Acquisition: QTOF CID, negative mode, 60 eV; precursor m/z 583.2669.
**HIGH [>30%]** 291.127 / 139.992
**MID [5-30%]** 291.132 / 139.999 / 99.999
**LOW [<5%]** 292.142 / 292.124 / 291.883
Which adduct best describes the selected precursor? [2M-H]-
Mass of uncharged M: 292.1358
Which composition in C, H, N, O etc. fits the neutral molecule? C14H20N4OS
What's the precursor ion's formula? C28H39N8O2S2-
Major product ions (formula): 291.127 C14H19N4OS-, 139.992 C4H2N3OS-, 99.999 C2H2N3S-
Best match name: N-(adamantan-1-yl)-2-(4H-1,2,4-triazol-3-ylsulfanyl)acetamide
What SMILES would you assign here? O=C(CSc1nnc[nH]1)NC12CC3CC(CC(C3)C1)C2
